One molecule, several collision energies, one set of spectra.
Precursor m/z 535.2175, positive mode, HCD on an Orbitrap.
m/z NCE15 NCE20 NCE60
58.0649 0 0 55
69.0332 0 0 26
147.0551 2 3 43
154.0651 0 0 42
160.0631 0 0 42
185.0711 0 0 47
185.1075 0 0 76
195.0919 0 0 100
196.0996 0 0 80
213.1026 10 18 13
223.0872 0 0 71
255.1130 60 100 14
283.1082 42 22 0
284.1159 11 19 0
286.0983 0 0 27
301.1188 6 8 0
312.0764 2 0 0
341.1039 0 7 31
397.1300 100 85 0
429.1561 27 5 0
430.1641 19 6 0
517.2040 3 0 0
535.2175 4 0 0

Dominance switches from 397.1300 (C23H17N4O3+) to 195.0919 (C13H11N2+) across the collision energy range.
Adduct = [M+H]+
Formula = C28H30N4O7
Smiles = COC(=O)C(CC1(OC(=O)C(C)C)c2ccccc2N2C(=O)C(C)(C)N(O)C21)n1cnc2ccccc2c1=O
